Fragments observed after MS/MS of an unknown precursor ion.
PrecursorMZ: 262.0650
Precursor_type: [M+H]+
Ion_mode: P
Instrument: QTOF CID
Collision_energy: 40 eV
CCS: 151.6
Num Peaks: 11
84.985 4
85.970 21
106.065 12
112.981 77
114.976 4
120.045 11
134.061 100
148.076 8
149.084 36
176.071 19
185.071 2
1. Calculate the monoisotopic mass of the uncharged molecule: 261.0572
2. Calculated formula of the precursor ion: C12H12N3O2S+
3. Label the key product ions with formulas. 176.071 C10H10NO2+, 149.084 C9H11NO+, 134.061 C8H8NO+, 112.981 C3HN2OS+, 106.065 C7H8N+
4. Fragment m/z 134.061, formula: C8H8NO+
5. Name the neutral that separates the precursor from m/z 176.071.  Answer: C2H2N2S
6. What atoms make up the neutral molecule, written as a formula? C12H11N3O2S
7. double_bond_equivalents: 9
8. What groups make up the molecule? amide; benzene ring
9. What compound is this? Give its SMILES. CC1COc2ccccc2N1C(=O)c1cnsn1
10. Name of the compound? 3-methyl-4-(1,2,5-thiadiazole-3-carbonyl)-3,4-dihydro-2H-1,4-benzoxazine
